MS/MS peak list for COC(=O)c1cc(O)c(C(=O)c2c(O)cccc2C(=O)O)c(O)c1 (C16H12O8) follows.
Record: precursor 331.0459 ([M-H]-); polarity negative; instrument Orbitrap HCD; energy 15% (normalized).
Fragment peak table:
[163.0038 44] C8H3O4-
[167.0350 21] C8H7O4-
[193.0140 4] C9H5O5-
[269.0444 12] C15H9O5-
[287.0548 100] C15H11O6-
[331.0442 15] C16H11O8-
